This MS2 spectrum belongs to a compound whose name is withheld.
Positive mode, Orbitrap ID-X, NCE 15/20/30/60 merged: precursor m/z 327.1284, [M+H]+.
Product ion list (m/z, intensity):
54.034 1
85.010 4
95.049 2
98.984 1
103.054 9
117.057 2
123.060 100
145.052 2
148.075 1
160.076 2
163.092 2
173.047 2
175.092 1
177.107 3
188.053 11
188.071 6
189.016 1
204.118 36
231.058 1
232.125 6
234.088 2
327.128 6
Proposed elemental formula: C14H19FN4O2S
Connectivity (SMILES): Cc1cc(F)ccc1Cn1cc(C(C)(C)NS(C)(=O)=O)nn1
